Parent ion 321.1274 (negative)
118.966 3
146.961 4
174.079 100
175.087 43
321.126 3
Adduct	[M-H]-
Formula	C16H22N2O3S
Precursor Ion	C16H21N2O3S-
Fragments	175.087 C10H11N2O-, 174.079 C10H10N2O-
Name	N-[4-(2-oxopyrrolidin-1-yl)phenyl]cyclohexanesulfonamide
Smiles	O=C1CCCN1c1ccc(NS(=O)(=O)C2CCCCC2)cc1
Instrument	Orbitrap ID-X
Collision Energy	60% (normalized)
